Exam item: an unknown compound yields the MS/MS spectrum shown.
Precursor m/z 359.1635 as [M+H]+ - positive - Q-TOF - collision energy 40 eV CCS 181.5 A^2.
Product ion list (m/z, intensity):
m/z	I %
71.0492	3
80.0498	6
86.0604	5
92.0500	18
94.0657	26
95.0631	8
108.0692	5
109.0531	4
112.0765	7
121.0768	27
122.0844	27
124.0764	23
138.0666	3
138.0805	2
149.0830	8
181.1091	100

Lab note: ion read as [M+H]+, so M = 359.1635 - 1.0073 = 358.1562 Da.
Only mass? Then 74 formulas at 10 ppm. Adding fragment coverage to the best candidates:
C16H26N2O5S -0.1 ppm, 100%
C14H20F2N6O3 -0.8 ppm, 100%
C18H23N4O2P +1.0 ppm, 100%
C17H19FN6O2 +2.4 ppm, 100%
C17H22N6OS -3.8 ppm, 100%
Fragments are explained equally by C17H19FN6O2 and C16H26N2O5S; identified formula C17H19FN6O2 (+2.4 ppm, RDBE 11).
Can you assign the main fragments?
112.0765 C6H10NO+, loss of C11H10FN5O
92.0500 C6H6N+, loss of C11H14FN5O2
86.0604 C4H8NO+, loss of C13H12FN5O
80.0498 C5H6N+, loss of C12H14FN5O2
71.0492 C4H7O+, loss of C13H13FN6O
Result: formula C17H19FN6O2, SMILES COC1CN(Cc2nc(Cc3cccc(F)c3)no2)CC1c1c[nH]nn1
